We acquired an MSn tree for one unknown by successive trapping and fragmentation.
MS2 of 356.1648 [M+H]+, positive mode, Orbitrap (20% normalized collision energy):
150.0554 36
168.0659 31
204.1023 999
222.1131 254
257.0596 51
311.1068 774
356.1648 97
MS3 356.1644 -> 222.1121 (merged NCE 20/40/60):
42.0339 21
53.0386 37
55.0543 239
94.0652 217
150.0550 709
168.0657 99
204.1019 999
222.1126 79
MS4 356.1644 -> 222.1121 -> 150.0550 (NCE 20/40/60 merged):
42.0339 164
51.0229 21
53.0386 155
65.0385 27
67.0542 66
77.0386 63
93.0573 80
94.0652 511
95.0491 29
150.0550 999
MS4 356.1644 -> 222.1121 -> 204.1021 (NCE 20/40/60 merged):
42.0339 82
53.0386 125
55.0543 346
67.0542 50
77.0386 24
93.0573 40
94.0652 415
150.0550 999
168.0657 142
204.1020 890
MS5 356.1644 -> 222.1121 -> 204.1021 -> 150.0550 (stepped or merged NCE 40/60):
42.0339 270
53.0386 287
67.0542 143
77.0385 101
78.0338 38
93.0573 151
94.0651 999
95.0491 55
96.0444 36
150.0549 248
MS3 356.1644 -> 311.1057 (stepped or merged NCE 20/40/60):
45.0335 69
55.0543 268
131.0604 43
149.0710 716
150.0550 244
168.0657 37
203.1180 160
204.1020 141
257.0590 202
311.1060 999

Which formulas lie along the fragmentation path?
C16H26N3O4S+ -(C2H7N)-> C14H19N2O4S+
Anyone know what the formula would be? C16H25N3O4S. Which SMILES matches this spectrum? C1CC1Cn1c(C)cc(C)c(C(=O)NCCS(=O)(=O)N(C)C)c1=O.
